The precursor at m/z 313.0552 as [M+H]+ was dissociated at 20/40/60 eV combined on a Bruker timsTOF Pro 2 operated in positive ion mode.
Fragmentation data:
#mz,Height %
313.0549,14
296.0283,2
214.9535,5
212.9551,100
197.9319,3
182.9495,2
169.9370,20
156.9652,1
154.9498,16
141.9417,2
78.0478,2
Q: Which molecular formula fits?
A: C13H17BrN2O2
Q: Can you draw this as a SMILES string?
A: COc1cc(Br)ccc1C(=O)N1CCC(N)CC1
